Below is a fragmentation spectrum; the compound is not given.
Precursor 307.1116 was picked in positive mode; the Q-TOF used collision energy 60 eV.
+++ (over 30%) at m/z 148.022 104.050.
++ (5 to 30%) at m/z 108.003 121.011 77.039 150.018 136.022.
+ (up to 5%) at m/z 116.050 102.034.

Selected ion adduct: [M+H]+
Give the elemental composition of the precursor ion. C15H19N2O3S+
MS2 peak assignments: 148.022 C8H6NS+; 136.022 C7H6NS+; 104.050 C7H6N+; 77.039 C6H5+
Suggest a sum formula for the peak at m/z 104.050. C7H6N+
Candidate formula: C15H18N2O3S
Substructure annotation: amide, benzene ring, morpholine, thiazole
What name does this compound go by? 2-[(1,3-benzothiazol-2-yl)methoxy]-1-(3-methylmorpholin-4-yl)ethan-1-one
Any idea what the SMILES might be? CC1COCCN1C(=O)COCc1nc2ccccc2s1
